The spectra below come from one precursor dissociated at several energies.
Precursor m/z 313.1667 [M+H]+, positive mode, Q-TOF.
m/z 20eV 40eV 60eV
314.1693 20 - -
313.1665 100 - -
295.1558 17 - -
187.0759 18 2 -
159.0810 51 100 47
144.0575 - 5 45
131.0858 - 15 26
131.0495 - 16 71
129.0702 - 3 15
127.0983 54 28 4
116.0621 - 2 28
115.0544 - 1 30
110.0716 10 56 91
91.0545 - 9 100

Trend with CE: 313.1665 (C17H21N4O2+) dominant early, 91.0545 (C7H7+) dominant late.
{"formula": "C17H20N4O2", "smiles": "CCc1oc2ccccc2c1CC(=O)NCCc1ncn(C)n1", "name": "2-(2-ethyl-1-benzofuran-3-yl)-N-[2-(1-methyl-1H-1,2,4-triazol-3-yl)ethyl]acetamide"}
